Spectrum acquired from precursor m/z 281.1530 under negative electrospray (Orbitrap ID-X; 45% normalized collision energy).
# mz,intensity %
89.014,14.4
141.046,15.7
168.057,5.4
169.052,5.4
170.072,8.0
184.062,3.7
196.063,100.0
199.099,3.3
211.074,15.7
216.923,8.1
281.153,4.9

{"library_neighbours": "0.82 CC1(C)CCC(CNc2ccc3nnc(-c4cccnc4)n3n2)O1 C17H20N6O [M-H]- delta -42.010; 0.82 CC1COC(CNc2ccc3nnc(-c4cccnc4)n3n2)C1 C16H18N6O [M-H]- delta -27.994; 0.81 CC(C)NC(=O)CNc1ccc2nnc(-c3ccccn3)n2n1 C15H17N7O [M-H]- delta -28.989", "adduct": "[M-H]-", "neutral_mass": "282.1593", "formula": "C15H18N6", "groups": "pyridine", "smiles": "CCC(CC)Nc1ccc2nnc(-c3ccccn3)n2n1"}
